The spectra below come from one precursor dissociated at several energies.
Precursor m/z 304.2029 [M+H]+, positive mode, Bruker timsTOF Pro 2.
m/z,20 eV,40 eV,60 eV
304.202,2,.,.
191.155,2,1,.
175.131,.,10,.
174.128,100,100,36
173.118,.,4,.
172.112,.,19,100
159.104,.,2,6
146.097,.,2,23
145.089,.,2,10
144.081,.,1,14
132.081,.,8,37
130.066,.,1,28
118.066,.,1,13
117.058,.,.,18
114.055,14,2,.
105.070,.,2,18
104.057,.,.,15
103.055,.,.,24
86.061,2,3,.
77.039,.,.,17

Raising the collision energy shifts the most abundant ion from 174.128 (C12H16N+) to 172.112 (C12H14N+).
{"fragments": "174.128 C12H16N+, 172.112 C12H14N+, 146.097 C10H12N+, 144.081 C10H10N+, 132.081 C9H10N+, 130.066 C9H8N+, 118.066 C8H8N+, 117.058 C8H7N+", "formula": "C17H25N3O2", "smiles": "CC(=O)N(C)CC(=O)NC(C)c1cccc(N2CCCC2)c1"}
